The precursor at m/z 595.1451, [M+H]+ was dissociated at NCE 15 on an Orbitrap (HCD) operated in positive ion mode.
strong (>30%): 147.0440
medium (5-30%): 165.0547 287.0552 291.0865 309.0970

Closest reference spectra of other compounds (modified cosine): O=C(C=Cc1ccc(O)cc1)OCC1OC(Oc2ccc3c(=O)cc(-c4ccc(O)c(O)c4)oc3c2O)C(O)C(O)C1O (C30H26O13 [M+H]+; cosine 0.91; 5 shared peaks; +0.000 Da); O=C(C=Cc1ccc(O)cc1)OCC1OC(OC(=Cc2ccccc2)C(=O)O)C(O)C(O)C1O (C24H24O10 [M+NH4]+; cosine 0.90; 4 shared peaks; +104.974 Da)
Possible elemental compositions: C30H26O13 (+0.8 ppm), C24H27N4O12P (+2.5 ppm), C18H21F3N10O10 (-2.7 ppm); 472 CHNOPSFCl formulas within 5 ppm
What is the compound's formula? C30H26O13
Any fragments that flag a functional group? 147.0440 = coumaroyl acylium
What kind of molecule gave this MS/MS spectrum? Phenylpropanoids and polyketides > Flavonoids > Flavonoid glycosides
Which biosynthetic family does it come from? Shikimates and Phenylpropanoids > Flavonoids
SMILES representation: C1(O)C(Oc2c(-c3ccc(O)cc3)oc3cc(O)cc(O)c3c2=O)OC(COC(=O)C=Cc2ccc(O)cc2)C(O)C1O
Compound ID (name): Tiliroside
Natural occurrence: Quercus ilex, Phlomoides spectabilis, Pteridium aquilinum, among others
